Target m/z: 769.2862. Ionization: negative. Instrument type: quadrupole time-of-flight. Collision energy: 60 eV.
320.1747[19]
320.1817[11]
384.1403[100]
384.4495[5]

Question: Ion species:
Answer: [2M-H]-
Question: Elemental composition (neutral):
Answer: C20H23N3O3S
Question: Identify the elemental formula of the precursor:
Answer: C40H45N6O6S2-
